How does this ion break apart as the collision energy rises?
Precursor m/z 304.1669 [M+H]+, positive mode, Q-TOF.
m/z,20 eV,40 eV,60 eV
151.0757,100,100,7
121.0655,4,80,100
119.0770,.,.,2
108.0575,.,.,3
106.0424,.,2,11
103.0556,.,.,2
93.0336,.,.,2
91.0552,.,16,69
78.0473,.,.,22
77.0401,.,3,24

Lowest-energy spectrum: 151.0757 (C9H11O2+) on top. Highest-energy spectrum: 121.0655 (C8H9O+) on top.
{"fragments": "151.0757 C9H11O2+, 121.0655 C8H9O+, 91.0552 C7H7+, 78.0473 C6H6+, 77.0401 C6H5+", "formula": "C16H21N3O3", "smiles": "COc1ccc(CN2CCC(c3nc(C)no3)C2)c(OC)c1"}
